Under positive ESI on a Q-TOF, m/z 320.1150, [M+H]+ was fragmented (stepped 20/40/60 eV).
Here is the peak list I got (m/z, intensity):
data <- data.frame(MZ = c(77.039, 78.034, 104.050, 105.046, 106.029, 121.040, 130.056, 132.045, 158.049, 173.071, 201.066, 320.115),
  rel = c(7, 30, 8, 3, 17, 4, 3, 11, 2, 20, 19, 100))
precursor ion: C17H14N5O2+
formula: C17H13N5O2
smiles: Cc1noc2nc(C3CC3)cc(-c3nc(-c4ccccn4)no3)c12
